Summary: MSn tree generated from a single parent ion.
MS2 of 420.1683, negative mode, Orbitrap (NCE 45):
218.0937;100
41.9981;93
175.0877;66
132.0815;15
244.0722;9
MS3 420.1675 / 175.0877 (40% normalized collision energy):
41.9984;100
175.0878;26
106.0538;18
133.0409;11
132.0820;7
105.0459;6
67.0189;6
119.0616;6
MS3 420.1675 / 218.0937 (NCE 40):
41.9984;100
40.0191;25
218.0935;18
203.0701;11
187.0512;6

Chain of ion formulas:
C22H22N5O4-, minus C12H11N3O3 gives C10H11N2O-
C22H22N5O4-, minus C11H10N2O2 gives C11H12N3O2-
Precursor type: [M-H]-
Which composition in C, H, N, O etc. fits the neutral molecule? C22H23N5O4
Annotation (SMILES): CC1(c2ccc(CNC(=O)Nc3ccc(N4CCCC4=O)cc3)cc2)NC(=O)NC1=O
